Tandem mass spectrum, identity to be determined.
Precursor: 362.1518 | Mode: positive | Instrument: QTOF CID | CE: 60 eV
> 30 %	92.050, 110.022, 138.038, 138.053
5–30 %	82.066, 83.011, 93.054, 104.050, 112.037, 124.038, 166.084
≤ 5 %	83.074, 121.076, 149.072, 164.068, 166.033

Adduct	[M+H]+
Formula	C16H22F3N3OS
Smiles	O=C(c1ncccc1CSC)N(C)C1CCN(CC(F)(F)F)CC1
